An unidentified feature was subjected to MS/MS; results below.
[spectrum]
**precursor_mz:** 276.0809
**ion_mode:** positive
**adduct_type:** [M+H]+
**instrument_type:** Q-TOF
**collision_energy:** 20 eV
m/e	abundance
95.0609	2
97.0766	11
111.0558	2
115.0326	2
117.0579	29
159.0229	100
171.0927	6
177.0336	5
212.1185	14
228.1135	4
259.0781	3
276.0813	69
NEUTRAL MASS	275.0728
PRECURSOR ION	C13H14N3O2S+
FRAGMENTS	117.0579 C8H7N+; 97.0766 C5H9N2+
FORMULA	C13H13N3O2S
RDBE	9
GROUPS	aniline nitrogen; sulfonamide; benzene ring; imidazole; alkyne
SMILES	C#Cc1cccc(NS(=O)(=O)c2cn(C)c(C)n2)c1
